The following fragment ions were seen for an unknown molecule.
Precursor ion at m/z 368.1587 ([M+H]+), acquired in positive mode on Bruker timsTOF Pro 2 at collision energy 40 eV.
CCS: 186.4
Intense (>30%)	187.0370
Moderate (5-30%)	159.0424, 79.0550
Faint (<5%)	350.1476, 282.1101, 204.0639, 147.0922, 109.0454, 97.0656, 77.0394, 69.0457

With [M+H]+ as the ion type, we get M = 368.1587 - 1.0073 = 367.1514.
With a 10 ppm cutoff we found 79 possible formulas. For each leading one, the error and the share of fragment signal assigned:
C13H18FN9O3 -0.7 ppm, 99%
C18H20F3N3O2 +1.8 ppm, 100%
C16H17N9O2 +2.5 ppm, 99%
C20H21N3O4 -4.9 ppm, 99%
C21H19F2N3O +4.9 ppm, 100%
The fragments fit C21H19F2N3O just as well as C18H20F3N3O2, but the true formula is C18H20F3N3O2 (+1.8 ppm, RDBE 9).
What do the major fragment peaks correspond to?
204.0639 C9H9F3NO+, loss of C9H12N2O
187.0370 C9H6F3O+, loss of C9H15N3O
159.0424 C8H6F3+, loss of C10H15N3O2
Matched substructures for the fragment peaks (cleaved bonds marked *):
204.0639 *NC(=O)c1ccc(C)c(C(F)(F)F)c1
187.0370 *C(=O)c1ccc(C)c(C(F)(F)F)c1
159.0424 *c1ccc(C)c(C(F)(F)F)c1
Final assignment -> rac-N-[(1R,2R)-2-hydroxy-4-[(1H-pyrazol-1-yl)methyl]cyclopentyl]-4-methyl-3-(trifluoromethyl)benzamide, C18H20F3N3O2, C(=O)(NC1CC(Cn2cccn2)CC1O)c1ccc(C)c(C(F)(F)F)c1
